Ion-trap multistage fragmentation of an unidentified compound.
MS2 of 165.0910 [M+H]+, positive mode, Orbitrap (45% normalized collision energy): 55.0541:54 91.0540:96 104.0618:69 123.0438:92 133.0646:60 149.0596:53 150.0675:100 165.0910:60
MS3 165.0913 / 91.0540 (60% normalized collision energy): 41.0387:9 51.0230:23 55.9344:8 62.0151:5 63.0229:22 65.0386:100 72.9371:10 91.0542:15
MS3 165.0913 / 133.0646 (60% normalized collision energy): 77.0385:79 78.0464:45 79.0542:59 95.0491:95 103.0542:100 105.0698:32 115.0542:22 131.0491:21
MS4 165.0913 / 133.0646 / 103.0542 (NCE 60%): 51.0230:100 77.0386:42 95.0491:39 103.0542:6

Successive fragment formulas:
C10H13O2+, minus C3H6O2 gives C7H7+
C10H13O2+, minus CH4O gives C9H9O+, minus CH2O gives C8H7+
FORMULA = C10H12O2
CLASS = Tropones / Tropolones
NAME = hinokitiol
SMILES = CC(C)c1cccc(O)c(=O)c1
